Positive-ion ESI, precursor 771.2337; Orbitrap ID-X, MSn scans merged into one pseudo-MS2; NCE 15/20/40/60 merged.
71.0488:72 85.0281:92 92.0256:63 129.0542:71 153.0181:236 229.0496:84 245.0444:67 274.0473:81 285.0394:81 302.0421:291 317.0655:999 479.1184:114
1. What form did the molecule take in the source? [M+H]+
2. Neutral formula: C34H42O20
3. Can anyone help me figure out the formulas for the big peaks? 317.0655 C16H13O7+, 302.0421 C15H10O7+, 153.0181 C7H5O4+
4. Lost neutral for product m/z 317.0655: C18H30O13
5. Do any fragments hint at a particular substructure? 153.0181 = flavonoid A-ring RDA ion (1,3A+)
6. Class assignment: Flavonoid glycosides
7. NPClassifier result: Shikimates and Phenylpropanoids; Flavonoids
8. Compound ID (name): Typhaneoside
9. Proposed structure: C1(O)C(OCC2OC(Oc3c(-c4ccc(O)c(OC)c4)oc4cc(O)cc(O)c4c3=O)C(OC3OC(C)C(O)C(O)C3O)C(O)C2O)OC(C)C(O)C1O
10. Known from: Calendula officinalis
